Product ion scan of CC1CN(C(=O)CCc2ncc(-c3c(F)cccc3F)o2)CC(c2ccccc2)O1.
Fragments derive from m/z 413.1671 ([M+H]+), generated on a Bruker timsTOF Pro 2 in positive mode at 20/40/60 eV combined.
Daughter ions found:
strong (>30%): 139.0360 194.0418 [C10H6F2NO+] 236.0525 [C12H8F2NO2+] 413.1680 [C23H23F2N2O3+]
medium (5-30%): 153.0516 160.1126 [C11H14N+] 208.0573 [C11H8F2NO+] 395.1571 [C23H21F2N2O2+]
weak (<5%): 119.0297 127.0360 178.1233 293.1100 [C15H15F2N2O2+]
Collision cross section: 206.1
